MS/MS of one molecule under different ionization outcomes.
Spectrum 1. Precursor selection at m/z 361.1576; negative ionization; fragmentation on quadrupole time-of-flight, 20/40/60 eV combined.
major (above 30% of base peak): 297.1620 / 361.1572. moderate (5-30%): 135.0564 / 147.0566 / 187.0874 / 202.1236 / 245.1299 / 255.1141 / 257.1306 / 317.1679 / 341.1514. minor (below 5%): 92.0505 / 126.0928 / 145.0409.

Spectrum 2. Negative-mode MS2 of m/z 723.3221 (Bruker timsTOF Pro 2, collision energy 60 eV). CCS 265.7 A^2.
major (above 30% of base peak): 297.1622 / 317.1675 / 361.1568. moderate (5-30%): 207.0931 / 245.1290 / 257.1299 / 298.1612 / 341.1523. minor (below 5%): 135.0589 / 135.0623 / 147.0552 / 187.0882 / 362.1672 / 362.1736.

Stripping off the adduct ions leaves 362.1649 from 361.1576 as [M-H]-, 362.1647 from 723.3221 as [2M-H]-.
formula	C19H23FN2O4
fragments	from the [2M-H]- precursor, 361.1568 C19H22FN2O4-, 257.1299 C15H17N2O2-, 245.1290 C14H17N2O2-, 187.0882 C11H11N2O-
smiles	O=C(Nc1cccc(C(=O)N2CCC(F)(C(=O)O)C2)c1)C1CCCCC1
